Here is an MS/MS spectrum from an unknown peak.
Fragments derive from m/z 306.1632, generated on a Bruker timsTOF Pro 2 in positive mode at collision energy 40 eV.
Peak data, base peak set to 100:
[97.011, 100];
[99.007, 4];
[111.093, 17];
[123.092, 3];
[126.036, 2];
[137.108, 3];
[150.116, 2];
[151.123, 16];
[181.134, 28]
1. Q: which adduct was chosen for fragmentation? [M+H]+
2. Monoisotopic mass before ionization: 305.1562
3. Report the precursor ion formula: C16H24N3OS+
4. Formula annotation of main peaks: 181.134 C10H17N2O+, 111.093 C6H11N2+, 97.011 C5H5S+
5. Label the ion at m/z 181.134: C10H17N2O+
6. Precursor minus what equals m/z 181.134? C6H7NS
7. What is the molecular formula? C16H23N3OS
8. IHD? 7
9. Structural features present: secondary amine, thiophene, pyrazole
10. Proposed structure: Cc1nn(C)c(C)c1C1OCCC1CNCc1ccsc1
